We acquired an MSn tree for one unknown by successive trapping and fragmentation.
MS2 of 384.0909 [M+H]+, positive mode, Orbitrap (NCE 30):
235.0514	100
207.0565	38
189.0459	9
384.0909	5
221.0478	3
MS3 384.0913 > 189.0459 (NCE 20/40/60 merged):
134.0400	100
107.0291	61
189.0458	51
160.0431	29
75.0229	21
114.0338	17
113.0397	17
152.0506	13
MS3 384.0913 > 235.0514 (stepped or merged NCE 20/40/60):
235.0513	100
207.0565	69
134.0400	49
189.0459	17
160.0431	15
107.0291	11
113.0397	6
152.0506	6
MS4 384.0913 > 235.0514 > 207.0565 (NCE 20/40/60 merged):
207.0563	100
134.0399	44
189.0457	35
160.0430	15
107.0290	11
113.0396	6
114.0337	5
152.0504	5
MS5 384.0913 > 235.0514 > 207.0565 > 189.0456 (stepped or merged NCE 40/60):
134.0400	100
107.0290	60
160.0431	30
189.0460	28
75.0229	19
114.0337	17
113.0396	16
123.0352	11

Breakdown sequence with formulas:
C20H16ClFN3O2+ -(C10H10ClNO)-> C10H6FN2O+
Q: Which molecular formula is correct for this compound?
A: C20H15ClFN3O2
Q: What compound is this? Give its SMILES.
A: O=C(c1nn(-c2ccc(F)cc2)ccc1=O)N1CCCc2cc(Cl)ccc21
